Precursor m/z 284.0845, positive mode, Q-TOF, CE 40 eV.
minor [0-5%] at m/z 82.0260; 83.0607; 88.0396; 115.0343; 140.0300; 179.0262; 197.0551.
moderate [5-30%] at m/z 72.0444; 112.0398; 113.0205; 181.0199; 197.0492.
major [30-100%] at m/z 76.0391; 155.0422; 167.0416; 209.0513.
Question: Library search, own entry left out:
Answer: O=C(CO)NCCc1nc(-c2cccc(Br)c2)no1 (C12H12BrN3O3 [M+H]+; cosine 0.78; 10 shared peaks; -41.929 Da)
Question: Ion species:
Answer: [M+H]+
Question: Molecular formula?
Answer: C12H11F2N3O3
Question: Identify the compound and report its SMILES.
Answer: O=C(CO)NCCc1nc(-c2cc(F)cc(F)c2)no1
